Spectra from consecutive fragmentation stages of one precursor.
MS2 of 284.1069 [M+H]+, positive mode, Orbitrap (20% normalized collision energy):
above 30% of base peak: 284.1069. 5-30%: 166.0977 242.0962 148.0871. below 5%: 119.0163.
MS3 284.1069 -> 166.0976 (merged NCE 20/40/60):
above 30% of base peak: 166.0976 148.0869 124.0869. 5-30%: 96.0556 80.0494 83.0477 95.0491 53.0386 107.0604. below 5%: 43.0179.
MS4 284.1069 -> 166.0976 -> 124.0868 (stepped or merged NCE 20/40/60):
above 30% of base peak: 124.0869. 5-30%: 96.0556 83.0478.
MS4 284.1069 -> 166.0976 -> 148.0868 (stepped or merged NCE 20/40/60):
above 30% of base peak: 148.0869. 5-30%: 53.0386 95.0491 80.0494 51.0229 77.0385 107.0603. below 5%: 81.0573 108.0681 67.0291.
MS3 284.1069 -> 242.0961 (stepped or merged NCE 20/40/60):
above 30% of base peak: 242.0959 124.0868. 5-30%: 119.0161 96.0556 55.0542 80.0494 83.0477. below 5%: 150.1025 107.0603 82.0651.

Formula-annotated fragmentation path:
C12H18N3O3S+ -(C4H6O2S)-> C8H12N3O+ -(C2H2O)-> C6H10N3+
C12H18N3O3S+ -(C4H6O2S)-> C8H12N3O+ -(H2O)-> C8H10N3+
C12H18N3O3S+ -(C2H2O)-> C10H16N3O2S+
{"formula": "C12H17N3O3S", "smiles": "C1CC1c1cc(NC(C)=O)n(C2CCS(=O)(=O)C2)n1"}
